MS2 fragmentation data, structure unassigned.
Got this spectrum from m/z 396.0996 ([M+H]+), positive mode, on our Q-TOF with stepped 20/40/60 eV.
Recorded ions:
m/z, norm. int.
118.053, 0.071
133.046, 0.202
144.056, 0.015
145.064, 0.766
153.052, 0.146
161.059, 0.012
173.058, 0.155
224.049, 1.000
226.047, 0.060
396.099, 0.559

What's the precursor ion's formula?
C18H17F3N3O2S+
What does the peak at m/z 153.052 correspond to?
C9H7F2+
Neutral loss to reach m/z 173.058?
C9H9N3O2S
Determine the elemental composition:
C18H16F3N3O2S
Moieties:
aniline nitrogen, benzene ring, pyrimidine, trifluoromethyl
Structure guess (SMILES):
CC(Nc1ncnc2ccc(S(C)(=O)=O)cc12)c1cccc(C(F)(F)F)c1
